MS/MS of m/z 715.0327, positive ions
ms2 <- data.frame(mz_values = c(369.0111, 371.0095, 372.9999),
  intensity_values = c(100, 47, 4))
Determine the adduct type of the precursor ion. [2M+Na]+. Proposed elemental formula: C13H15ClN2O3S2. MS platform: Bruker timsTOF Pro 2. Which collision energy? 40 eV. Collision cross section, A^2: 257.3.
